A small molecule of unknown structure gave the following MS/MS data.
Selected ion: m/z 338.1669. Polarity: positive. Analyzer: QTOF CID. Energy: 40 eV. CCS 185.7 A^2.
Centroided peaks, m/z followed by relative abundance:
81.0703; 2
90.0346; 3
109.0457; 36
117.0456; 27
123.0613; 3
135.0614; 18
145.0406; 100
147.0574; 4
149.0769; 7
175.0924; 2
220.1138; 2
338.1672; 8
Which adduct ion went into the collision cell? [M+H]+. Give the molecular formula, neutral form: C20H20FN3O. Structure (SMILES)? c1(F)cccc(CC2CCN(C(=O)c3cccc4[nH]ncc34)CC2)c1.
